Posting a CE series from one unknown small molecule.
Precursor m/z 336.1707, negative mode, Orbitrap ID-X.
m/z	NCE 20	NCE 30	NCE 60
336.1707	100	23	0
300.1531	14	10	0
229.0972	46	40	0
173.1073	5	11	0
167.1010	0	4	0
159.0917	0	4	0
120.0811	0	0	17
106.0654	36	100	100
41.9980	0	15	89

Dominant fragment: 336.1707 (C20H22N3O2-) at low energy, 106.0654 (C7H8N-) at high energy.
ADDUCT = [M-H]-
FRAGMENTS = 229.0972 C13H13N2O2-; 173.1073 C11H13N2-; 106.0654 C7H8N-; 41.9980 CNO-
FORMULA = C20H23N3O2
SMILES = Cc1ccc(N2CCC(NC(=O)Nc3ccccc3C)C2=O)cc1C
NAME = 3-[1-(3,4-DIMETHYLPHENYL)-2-OXOPYRROLIDIN-3-YL]-1-(2-METHYLPHENYL)UREA
